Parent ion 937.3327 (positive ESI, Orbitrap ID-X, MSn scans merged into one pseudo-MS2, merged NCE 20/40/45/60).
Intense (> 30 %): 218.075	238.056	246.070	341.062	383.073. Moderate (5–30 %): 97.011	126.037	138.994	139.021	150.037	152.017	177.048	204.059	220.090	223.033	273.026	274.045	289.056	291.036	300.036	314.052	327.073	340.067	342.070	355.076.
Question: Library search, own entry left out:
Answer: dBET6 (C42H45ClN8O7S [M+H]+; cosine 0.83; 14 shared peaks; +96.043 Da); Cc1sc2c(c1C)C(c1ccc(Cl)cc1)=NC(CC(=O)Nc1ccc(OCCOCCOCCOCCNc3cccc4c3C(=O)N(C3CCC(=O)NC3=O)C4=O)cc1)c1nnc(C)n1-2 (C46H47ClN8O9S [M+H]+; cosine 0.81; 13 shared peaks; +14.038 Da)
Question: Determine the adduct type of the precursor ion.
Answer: [M+H]+
Question: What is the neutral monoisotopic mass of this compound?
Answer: 936.3250
Question: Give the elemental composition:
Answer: C48H54Cl2N10O2S2
Question: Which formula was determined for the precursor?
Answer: C48H55Cl2N10O2S2+
Question: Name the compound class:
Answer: Thienodiazepines
Question: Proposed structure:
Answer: Cc1sc2c(c1C)C(c1ccc(Cl)cc1)=NC(CC(=O)NCCCCCCCCCCNC(=O)CC1N=C(c3ccc(Cl)cc3)c3c(sc(C)c3C)-n3c(C)nnc31)c1nnc(C)n1-2
